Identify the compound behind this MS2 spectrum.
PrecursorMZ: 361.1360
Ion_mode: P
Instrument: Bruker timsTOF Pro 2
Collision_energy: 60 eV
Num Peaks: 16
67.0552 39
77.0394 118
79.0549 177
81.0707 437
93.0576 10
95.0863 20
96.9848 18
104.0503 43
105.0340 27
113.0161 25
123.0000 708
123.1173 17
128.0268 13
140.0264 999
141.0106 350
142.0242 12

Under [M+H]+, neutral M equals 361.1360 - 1.0073 = 360.1287 Da.
Tolerance 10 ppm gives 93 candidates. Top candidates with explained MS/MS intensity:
C14H24N4O3S2 -0.7 ppm, 100%
C16H23Cl2FN4 +1.0 ppm, 100%
C15H17FN8S +1.8 ppm, 100%
C22H20N2OS -2.5 ppm, 100%
C16H25ClN2O3S +3.6 ppm, 100%
Coverage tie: C16H25ClN2O3S and C14H24N4O3S2. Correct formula C16H25ClN2O3S, mass error +3.6 ppm, RDBE 5.
Sub-formulas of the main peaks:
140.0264 C7H7ClN+, loss of C9H19NO3S
123.0000 C7H4Cl+, loss of C9H22N2O3S
104.0503 C7H6N+, loss of C9H20ClNO3S
81.0707 C6H9+, loss of C10H17ClN2O3S
79.0549 C6H7+, loss of C10H19ClN2O3S
77.0394 C6H5+, loss of C10H21ClN2O3S; phenyl
67.0552 C5H7+, loss of C11H19ClN2O3S
Substructures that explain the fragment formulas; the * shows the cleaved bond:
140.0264 *NCc1ccc(*)c(Cl)c1
123.0000 *Cc1ccc(*)c(Cl)c1
81.0707 *C1CCCCC1
67.0552 *CCCCC*
Assigned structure CC(CO)(NCc1ccc(S(N)(=O)=O)c(Cl)c1)C1CCCCC1; molecular formula C16H25ClN2O3S.
